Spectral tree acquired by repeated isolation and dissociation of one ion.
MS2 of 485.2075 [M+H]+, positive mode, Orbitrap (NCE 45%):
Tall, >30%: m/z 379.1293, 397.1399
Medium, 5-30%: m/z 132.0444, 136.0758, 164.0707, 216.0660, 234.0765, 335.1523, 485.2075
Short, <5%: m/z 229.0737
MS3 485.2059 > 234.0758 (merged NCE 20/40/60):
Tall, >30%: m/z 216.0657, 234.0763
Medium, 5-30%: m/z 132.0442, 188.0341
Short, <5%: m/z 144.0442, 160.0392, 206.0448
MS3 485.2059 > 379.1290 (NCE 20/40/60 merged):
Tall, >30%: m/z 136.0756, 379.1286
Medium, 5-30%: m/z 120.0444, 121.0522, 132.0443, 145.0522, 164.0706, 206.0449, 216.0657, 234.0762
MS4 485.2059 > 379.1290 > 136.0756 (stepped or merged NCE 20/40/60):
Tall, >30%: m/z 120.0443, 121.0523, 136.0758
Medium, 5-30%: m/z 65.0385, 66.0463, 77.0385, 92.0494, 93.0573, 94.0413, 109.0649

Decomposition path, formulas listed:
C29H29N2O5+ -(C8H10)-> C21H19N2O5+ -(C13H9NO4)-> C8H10NO+
Formula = C29H28N2O5
Smiles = CCOc1ccc2c(c1)c(=O)c(C(=O)c1ccc(CC)cc1)cn2CC(=O)Nc1ccccc1OC
